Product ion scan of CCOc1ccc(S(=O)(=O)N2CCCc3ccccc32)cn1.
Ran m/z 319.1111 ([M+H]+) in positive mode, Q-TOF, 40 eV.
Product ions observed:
77.0274 (4) (C5H3N+) | 78.0350 (2) (C5H4N+) | 95.0375 (83) (C5H5NO+) | 112.0399 (5) | 115.0551 (3) (C9H7+) | 117.0581 (9) (C8H7N+) | 123.0687 (36) (C7H9NO+) | 132.0813 (100) (C9H10N+) | 133.0891 (51) (C9H11N+) | 160.0070 (87) (C5H6NO3S+) | 188.0382 (4) (C7H10NO3S+) | 291.0810 (3) (C14H15N2O3S+)
